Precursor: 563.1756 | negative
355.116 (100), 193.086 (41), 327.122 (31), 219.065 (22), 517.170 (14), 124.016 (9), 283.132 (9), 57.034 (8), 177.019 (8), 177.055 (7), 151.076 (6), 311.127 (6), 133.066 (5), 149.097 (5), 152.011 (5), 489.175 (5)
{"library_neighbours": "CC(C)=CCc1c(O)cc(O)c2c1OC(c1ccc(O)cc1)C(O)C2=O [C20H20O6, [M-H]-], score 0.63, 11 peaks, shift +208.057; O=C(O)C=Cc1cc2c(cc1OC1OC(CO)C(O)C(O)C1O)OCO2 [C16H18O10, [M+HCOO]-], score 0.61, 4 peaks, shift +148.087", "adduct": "[M+HCOO]-", "neutral_mass": "518.1788", "formula": "C26H30O11", "fragments": "517.170 C26H29O11-; 355.116 C20H19O6-; 327.122 C19H19O5-; 219.065 C12H11O4-; 193.086 C11H13O3-", "class": "Phenylpropanoids and polyketides > Flavonoids > Flavonoid glycosides", "np_class": "Shikimates and Phenylpropanoids; Flavonoids", "groups": "ketone, phenol, alcohol, glycoside, benzene ring, prenyl", "smiles": "CC(C)=CCc1c(OC2OC(CO)C(O)C(O)C2O)cc(O)c2c1OC(c1ccc(O)cc1)C(O)C2=O", "name": "Phellamurin", "instrument": "Orbitrap ID-X, MSn scans merged into one pseudo-MS2", "collision_energy": "stepped or merged NCE 15/20/40/60"}
